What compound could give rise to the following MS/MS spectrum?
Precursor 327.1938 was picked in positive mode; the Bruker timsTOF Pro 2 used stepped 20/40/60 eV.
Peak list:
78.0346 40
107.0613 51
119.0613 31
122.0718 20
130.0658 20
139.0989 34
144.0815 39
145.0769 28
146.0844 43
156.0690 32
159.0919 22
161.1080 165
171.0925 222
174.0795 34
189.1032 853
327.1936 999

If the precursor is [M+H]+, then M = 327.1938 - 1.0073 = 326.1865 Da.
Within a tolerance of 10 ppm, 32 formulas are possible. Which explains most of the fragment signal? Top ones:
C14H23FN6O2 -0.4 ppm, 86%
C15H27N4O2P -2.0 ppm, 86%
C17H22N6O +3.1 ppm, 100%
Most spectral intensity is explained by C17H22N6O; it sits at +3.1 ppm with RDBE 10.
Subformula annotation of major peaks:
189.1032 C11H13N2O+, loss of C6H10N4
171.0925 C11H11N2+, loss of C6H12N4O
161.1080 C10H13N2+, loss of C7H10N4O
146.0844 C9H10N2+, loss of C8H13N4O
144.0815 C10H10N+, loss of C7H13N5O
107.0613 C6H7N2+, loss of C11H16N4O
78.0346 C5H4N+, loss of C12H19N5O
These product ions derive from C1(C)CN(c2ccccn2)CC1C(=O)NCc1nncn1C1CC1, molecular formula C17H22N6O.
